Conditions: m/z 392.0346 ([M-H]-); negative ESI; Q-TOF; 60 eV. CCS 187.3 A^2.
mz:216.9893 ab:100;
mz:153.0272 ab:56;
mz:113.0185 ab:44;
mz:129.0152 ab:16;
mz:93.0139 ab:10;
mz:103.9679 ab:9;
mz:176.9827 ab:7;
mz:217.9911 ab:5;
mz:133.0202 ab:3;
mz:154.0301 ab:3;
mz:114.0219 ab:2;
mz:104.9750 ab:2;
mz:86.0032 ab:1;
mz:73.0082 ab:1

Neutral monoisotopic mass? 393.0417. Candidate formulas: C17H13F2N3O2S2 (+0.4 ppm), C15H15F3NO4PS (+1.8 ppm), C13H17Cl2N5O3S (-2.6 ppm), C11H16ClN7O3S2 (-6.6 ppm), C18H3F4N7 (+8.3 ppm); 199 CHNOPSFCl formulas within 10 ppm. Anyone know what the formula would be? C17H13F2N3O2S2. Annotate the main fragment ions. 176.9827 C6H3F2O2S-, 93.0139 C6H2F-. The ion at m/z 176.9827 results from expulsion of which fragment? C11H9N3S. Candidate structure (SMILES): c1ccccc1C1(c2nnc(NS(=O)(=O)c3cc(F)cc(F)c3)s2)CC1.
